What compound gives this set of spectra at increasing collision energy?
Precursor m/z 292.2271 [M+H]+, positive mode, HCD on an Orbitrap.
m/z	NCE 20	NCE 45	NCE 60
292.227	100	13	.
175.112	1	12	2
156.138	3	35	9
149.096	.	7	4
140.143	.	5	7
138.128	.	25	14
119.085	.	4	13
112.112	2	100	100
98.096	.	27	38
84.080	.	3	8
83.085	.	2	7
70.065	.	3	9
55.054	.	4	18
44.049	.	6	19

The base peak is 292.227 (C18H30NO2+) when the collision energy is low and 112.112 (C7H14N+) when it is high.
Formula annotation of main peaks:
175.112 C12H15O+; 156.138 C9H18NO+; 138.128 C9H16N+; 119.085 C9H11+; 112.112 C7H14N+; 98.096 C6H12N+; 55.054 C4H7+; 44.049 C2H6N+
Formula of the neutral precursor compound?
C18H29NO2
SMILES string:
C1CCCN(CC(O)COc2cc(C)cc(C)c2C)C1C
